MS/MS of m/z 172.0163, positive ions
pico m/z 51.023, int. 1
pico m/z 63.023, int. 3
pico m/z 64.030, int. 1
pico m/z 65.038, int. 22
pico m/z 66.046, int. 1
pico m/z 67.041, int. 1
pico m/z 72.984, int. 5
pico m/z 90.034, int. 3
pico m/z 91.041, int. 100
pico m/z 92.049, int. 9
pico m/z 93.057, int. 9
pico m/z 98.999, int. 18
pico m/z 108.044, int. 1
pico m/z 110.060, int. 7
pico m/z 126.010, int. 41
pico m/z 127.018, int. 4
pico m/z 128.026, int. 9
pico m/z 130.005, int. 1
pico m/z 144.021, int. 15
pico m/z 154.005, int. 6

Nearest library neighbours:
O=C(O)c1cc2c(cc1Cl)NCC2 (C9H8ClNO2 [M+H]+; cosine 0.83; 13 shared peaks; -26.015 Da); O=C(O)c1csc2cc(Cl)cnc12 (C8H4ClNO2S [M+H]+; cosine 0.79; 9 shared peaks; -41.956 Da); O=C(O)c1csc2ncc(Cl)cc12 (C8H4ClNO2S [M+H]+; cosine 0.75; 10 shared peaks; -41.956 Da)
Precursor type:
[M+H]+
What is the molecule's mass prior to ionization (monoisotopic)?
171.0087
Which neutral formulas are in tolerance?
C7H6ClNO2 (+1.9 ppm), C6H6NO3P (+2.9 ppm), C4H7ClFNO3 (-4.8 ppm)
Elemental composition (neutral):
C7H6ClNO2
Formula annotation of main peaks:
144.021 C6H7ClNO+, 126.010 C6H5ClN+, 93.057 C6H7N+, 92.049 C6H6N+, 91.041 C6H5N+
Name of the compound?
5-Chloro-4-methylnicotinic acid
Molecular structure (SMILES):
Cc1c(Cl)cncc1C(=O)O
Instrument:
Orbitrap ID-X
Energy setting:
NCE 60
